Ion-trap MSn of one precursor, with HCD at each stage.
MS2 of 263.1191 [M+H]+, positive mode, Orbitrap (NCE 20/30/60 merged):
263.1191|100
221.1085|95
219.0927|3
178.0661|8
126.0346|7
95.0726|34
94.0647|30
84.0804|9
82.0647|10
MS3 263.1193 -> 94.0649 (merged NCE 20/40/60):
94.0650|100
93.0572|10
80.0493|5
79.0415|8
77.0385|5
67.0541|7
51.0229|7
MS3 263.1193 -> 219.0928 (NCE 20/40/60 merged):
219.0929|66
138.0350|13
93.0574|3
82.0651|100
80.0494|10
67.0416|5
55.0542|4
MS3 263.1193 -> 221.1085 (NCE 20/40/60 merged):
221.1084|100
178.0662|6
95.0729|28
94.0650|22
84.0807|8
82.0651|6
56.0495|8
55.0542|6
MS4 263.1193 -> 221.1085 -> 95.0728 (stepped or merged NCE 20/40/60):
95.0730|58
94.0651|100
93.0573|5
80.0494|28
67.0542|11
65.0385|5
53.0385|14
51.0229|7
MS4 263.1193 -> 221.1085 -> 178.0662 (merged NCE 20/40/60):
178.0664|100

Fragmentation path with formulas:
C14H16FN2O2+ -(C8H8FNO2)-> C6H8N+
C14H16FN2O2+ -(C2H4O)-> C12H12FN2O+
C14H16FN2O2+ -(C2H2O)-> C12H14FN2O+ -(C6H5FNO)-> C6H9N+
C14H16FN2O2+ -(C2H2O)-> C12H14FN2O+ -(C2H5N)-> C10H9FNO+
1. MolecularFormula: C14H15FN2O2
2. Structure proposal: CC(=O)N1CCC(c2noc3ccc(F)cc23)CC1
